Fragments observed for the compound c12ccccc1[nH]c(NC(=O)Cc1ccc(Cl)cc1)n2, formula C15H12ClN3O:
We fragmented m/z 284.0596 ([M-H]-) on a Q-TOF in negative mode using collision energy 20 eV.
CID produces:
```text
	132.057/1.00
	150.995/0.25
	158.037/0.78
	284.061/0.69
```
Ion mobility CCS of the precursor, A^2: 169.2
